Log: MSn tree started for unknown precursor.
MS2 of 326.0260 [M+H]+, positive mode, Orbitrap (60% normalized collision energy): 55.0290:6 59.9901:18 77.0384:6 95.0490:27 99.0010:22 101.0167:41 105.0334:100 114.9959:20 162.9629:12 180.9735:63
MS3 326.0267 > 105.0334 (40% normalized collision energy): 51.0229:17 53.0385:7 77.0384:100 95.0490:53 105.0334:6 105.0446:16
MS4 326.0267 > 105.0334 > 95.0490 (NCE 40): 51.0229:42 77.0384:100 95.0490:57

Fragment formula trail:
C12H12N3O4S2+ -(C5H7N3O3S2)-> C7H5O+
Question: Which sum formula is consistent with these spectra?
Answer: C12H11N3O4S2
Question: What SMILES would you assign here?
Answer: CC(=O)Nc1ncc(S(=O)(=O)NC(=O)c2ccccc2)s1
